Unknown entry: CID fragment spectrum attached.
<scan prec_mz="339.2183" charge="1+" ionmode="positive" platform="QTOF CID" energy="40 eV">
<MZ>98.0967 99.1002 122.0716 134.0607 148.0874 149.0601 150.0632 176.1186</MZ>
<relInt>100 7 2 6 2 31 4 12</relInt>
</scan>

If [M+H]+ is correct, the neutral compound is 339.2183 - 1.0073 = 338.2110 Da.
At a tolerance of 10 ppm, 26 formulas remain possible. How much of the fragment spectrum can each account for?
C20H26N4O +1.1 ppm, 93%
C17H27FN4O2 -2.3 ppm, 93%
C18H31N2O2P -3.8 ppm, 93%
C19H31ClN2O -4.3 ppm, 93%
C17H30N4OS -8.9 ppm, 93%
Candidate C20H26N4O preferred (+1.1 ppm, RDBE 10); candidates such as C17H27FN4O2 achieve the same coverage only with more heteroatom kinds.
Explained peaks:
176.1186 C10H14N3+, loss of C10H13NO
134.0607 C8H8NO+, loss of C12H19N3
98.0967 C6H12N+, loss of C14H15N3O
Structural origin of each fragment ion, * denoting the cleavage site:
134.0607 *Cc1ccc(C(N)=O)cc1
98.0967 *C1CCCNCC1
These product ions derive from NC(=O)c1ccc(CN(Cc2ccccn2)C2CCCNCC2)cc1, molecular formula C20H26N4O.
